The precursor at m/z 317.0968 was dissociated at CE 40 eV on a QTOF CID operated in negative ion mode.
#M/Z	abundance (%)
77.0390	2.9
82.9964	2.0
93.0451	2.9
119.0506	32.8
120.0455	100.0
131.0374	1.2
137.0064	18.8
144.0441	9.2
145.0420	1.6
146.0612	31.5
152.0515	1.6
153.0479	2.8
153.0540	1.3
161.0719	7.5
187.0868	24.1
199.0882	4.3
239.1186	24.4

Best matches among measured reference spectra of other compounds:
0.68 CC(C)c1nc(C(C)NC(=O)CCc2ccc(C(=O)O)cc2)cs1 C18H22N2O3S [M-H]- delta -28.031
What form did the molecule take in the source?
[M-H]-
Candidate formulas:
C16H18N2O3S (+0.8 ppm), C9H12F6N6 (+4.1 ppm), C9H18F3N4O3P (-8.8 ppm), C12H20ClN4O2P (+8.9 ppm), C13H22N2O3S2 (-9.8 ppm); 65 CHNOPSFCl formulas within 10 ppm
Molecular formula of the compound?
C16H18N2O3S
Q: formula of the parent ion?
C16H17N2O3S-
What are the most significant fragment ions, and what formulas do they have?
146.0612 C9H8NO-, 144.0441 C9H6NO-, 120.0455 C7H6NO-
Degree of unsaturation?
9
Output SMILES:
CC(C)c1nc(C(C)NC(=O)c2ccc(C(=O)O)cc2)cs1
Proper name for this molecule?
4-({1-[2-(propan-2-yl)-1,3-thiazol-4-yl]ethyl}carbamoyl)benzoic acid
